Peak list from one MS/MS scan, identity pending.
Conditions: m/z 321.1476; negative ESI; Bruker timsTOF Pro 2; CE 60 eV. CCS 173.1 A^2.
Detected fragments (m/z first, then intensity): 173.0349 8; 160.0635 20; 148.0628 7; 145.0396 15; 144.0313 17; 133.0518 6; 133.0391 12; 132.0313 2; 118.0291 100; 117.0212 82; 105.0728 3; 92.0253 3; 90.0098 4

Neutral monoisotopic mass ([M-H]-): 321.1476 + 1.0073 = 322.1549 Da
39 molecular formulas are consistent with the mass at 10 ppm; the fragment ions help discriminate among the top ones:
C14H19FN6O2 -1.5 ppm, 100%
C17H18N6O +2.1 ppm, 100%
C15H23N4O2P -3.1 ppm, 100%
C16H23ClN4O -3.6 ppm, 100%
C16H22N2O5 +6.2 ppm, 100%
Fragment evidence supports C17H18N6O and C16H22N2O5 equally; accepted formula C17H18N6O at +2.1 ppm with RDBE 12.
Key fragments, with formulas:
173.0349 C7H3N5O-, loss of C10H14N
160.0635 C7H6N5-, loss of C10H11NO
148.0628 C6H6N5-, loss of C11H11NO
144.0313 C6H2N5-, loss of C11H15NO
133.0518 C6H5N4-, loss of C11H12N2O
117.0212 C5HN4-, loss of C12H16N2O
105.0728 C8H9-, loss of C9H8N6O
These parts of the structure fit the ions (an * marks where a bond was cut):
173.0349 *C(=O)CN(*)c1ncnc2nc[nH]c12
160.0635 *CN(C)c1ncnc2nc[nH]c12
148.0628 *N(C)c1ncnc2nc[nH]c12
144.0313 *CN(*)c1ncnc2nc[nH]c12
Everything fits CN(CC(=O)NCC1Cc2ccccc21)c1ncnc2nc[nH]c12, a C17H18N6O molecule.
